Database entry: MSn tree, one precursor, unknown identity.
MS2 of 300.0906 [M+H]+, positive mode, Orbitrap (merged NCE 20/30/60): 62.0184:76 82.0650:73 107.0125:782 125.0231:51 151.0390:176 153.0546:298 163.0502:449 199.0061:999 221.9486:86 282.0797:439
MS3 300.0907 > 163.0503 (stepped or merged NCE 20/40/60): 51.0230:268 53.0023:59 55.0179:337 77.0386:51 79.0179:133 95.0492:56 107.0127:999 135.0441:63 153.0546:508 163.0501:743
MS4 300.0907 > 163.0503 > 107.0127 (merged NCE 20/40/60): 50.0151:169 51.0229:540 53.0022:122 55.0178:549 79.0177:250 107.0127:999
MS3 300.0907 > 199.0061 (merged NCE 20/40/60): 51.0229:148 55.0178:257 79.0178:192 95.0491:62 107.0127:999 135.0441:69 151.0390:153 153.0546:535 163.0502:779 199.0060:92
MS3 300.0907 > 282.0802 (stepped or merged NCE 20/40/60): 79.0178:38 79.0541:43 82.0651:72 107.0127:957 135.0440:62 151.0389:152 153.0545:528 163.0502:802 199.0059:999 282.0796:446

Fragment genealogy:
C13H18NO5S+ -(C5H11NO)-> C8H7O4S+
C13H18NO5S+ -(H2O)-> C13H16NO4S+
{"formula": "C13H17NO5S", "smiles": "c1(S(=O)(=O)N2CCC(C)(O)C2)ccc2c(c1)OCCO2"}
